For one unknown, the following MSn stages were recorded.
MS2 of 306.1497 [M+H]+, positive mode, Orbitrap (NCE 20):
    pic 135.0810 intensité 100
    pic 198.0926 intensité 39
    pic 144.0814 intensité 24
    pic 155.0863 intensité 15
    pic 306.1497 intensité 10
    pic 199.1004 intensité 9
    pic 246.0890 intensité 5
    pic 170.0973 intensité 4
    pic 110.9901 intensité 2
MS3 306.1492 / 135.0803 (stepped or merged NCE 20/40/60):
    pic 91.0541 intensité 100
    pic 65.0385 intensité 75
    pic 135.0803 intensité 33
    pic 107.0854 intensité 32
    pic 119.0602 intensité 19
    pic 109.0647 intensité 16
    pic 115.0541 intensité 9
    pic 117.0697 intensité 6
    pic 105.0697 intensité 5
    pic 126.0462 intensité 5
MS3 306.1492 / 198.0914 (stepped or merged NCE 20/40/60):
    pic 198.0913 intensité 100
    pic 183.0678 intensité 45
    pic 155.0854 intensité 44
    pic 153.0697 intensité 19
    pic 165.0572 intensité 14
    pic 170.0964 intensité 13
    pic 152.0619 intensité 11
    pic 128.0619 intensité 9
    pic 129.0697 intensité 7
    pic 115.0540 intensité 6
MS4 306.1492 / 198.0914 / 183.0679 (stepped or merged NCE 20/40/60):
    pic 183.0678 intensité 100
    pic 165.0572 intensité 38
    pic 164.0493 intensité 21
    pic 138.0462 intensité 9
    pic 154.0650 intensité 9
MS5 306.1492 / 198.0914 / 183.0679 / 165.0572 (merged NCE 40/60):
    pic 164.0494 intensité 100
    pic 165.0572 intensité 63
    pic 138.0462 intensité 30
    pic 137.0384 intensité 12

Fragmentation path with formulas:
C20H20NO2+, minus C11H9NO gives C9H11O+
C20H20NO2+, minus C7H8O gives C13H12NO+, minus CH3 gives C12H9NO+, minus H2O gives C12H7N+
Formula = C20H19NO2
Smiles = N(C(=O)C(C)Oc1ccc(C)cc1)c1cccc2ccccc12
